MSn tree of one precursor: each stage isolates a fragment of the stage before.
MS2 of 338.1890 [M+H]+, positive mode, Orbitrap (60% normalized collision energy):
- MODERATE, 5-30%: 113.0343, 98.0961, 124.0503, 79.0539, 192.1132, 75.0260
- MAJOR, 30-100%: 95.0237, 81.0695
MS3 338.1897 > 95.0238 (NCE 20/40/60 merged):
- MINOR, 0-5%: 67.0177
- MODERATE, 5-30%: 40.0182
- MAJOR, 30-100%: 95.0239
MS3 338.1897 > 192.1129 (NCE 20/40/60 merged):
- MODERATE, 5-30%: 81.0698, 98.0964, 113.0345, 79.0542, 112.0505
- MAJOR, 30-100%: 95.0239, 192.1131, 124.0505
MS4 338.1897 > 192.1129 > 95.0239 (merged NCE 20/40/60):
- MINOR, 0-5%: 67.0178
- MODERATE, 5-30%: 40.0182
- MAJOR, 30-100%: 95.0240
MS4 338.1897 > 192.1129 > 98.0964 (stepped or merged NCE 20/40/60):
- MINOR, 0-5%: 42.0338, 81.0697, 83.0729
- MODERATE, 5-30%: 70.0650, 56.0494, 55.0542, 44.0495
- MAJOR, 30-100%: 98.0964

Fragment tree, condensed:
C17H28N3O2S+ -(C13H25NOS)-> C4H3N2O+
C17H28N3O2S+ -(C7H14OS)-> C10H14N3O+ -(C6H11N)-> C4H3N2O+
C17H28N3O2S+ -(C7H14OS)-> C10H14N3O+ -(C4H2N2O)-> C6H12N+
formula	C17H27N3O2S
smiles	CCSC1CCCCN(C(=O)c2ccn(C3CCOCC3)n2)C1
